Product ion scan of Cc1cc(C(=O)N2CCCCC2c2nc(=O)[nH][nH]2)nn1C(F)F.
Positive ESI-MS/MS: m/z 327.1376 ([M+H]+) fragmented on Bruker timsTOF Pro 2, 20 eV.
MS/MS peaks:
#mass/charge;Relative (%)
152.082;51
159.037;43
178.098;35
242.110;28
259.131;47
287.126;94
307.132;66
327.138;100
CCS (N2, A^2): 173.4
